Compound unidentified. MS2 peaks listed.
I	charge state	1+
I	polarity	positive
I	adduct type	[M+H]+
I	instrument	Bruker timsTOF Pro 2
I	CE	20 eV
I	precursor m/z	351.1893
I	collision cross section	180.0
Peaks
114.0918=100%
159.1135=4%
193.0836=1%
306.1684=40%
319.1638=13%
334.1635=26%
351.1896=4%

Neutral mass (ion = [M+H]+): 351.1893 - 1.0073 = 350.1820 Da.
Taking C16H25F3N2O3 from the 42 candidates at 10 ppm (+0.8 ppm error, RDBE 4).
So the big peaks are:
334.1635 C16H23F3NO3+, loss of ammonia (H3N)
319.1638 C15H22F3N2O2+, loss of methanol (CH4O)
306.1684 C15H23F3NO2+, loss of formamide (or NH3 + CO) (CH3NO)
159.1135 C7H15N2O2+, loss of C9H11F3O
114.0918 C6H12NO+, loss of C10H14F3NO2
Explained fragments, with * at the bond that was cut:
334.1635 *C(=O)C1(COC)CCCN1C(=O)CC1CCC(C(F)(F)F)CC1
319.1638 *CC1(C(N)=O)CCCN1C(=O)CC1CCC(C(F)(F)F)CC1
306.1684 *C1(COC)CCCN1C(=O)CC1CCC(C(F)(F)F)CC1
159.1135 *N1CCCC1(COC)C(N)=O
Answer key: 2-(methoxymethyl)-1-{2-[4-(trifluoromethyl)cyclohexyl]acetyl}pyrrolidine-2-carboxamide (C16H25F3N2O3); SMILES COCC1(C(N)=O)CCCN1C(=O)CC1CCC(C(F)(F)F)CC1
